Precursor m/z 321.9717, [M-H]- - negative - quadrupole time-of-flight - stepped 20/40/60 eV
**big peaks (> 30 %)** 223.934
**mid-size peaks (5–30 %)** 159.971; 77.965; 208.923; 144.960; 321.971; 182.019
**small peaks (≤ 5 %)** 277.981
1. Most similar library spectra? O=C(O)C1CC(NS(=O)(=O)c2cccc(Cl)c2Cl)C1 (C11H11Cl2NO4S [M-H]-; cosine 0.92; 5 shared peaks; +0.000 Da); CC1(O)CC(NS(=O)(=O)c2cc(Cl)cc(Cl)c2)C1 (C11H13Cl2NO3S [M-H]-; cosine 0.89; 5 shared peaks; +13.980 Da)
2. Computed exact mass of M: 322.9786
3. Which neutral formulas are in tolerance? C11H11Cl2NO4S (+1.2 ppm), C10ClF2N7O2 (+6.1 ppm), C12H9ClF3NS2 (-8.4 ppm); 77 CHNOPSFCl formulas within 10 ppm
4. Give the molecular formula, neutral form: C11H11Cl2NO4S
5. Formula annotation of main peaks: 223.934 C6H4Cl2NO2S-; 208.923 C6H3Cl2O2S-; 77.965 NO2S-
6. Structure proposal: O=C(O)C1CC(NS(=O)(=O)c2ccc(Cl)cc2Cl)C1
